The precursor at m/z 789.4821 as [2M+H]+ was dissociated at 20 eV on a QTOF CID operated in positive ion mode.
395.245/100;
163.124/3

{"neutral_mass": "394.2369", "formula": "C23H30N4O2", "smiles": "O=C(NCc1ccc(CN2CCOCC2)cc1)N1CCN(c2ccccc2)CC1", "name": "N-({4-[(morpholin-4-yl)methyl]phenyl}methyl)-4-phenylpiperazine-1-carboxamide"}
